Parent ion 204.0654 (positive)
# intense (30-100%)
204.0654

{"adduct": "[M+H]+", "formula": "C11H9NO3", "instrument": "Orbitrap ID-X", "collision_energy": "NCE 20%"}
